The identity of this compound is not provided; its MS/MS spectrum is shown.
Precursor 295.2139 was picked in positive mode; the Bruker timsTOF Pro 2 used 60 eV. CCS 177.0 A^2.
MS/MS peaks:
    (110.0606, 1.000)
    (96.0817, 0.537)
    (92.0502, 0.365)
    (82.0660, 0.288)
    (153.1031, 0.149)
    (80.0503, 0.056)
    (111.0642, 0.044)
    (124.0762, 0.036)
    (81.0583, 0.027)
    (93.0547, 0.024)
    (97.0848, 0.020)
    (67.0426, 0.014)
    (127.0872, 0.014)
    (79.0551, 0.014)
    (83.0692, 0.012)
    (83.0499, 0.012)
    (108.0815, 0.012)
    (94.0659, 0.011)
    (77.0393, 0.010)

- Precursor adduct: [M+H]+
- What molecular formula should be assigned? C15H26N4O2
- Common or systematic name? 7-[3-(4-methylpiperazin-1-yl)-3-oxopropyl]-2,7-diazaspiro[4.4]nonan-3-one
- Give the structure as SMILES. CN1CCN(C(=O)CCN2CCC3(CNC(=O)C3)C2)CC1
